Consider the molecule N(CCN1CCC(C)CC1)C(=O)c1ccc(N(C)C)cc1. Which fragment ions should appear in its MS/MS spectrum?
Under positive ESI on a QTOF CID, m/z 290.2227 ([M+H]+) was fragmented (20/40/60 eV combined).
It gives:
77.0394 5
79.0550 3
91.0549 4
104.0504 2
105.0578 6
120.0813 8
148.0764 100
191.1184 46
290.2232 27
Collision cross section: 176.3
